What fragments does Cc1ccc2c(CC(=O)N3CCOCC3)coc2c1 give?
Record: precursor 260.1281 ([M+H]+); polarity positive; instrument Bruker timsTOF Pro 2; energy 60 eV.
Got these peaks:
115.055 = 999 [C9H7+], 91.055 = 671 [C7H7+], 145.066 = 474 [C10H9O+], 117.071 = 167 [C9H9+], 70.030 = 123 [C3H4NO+], 88.077 = 91 [C4H10NO+], 102.047 = 73 [C8H6+], 75.024 = 39, 89.040 = 31 [C7H5+], 70.066 = 29 [C4H8N+], 105.071 = 24 [C8H9+]
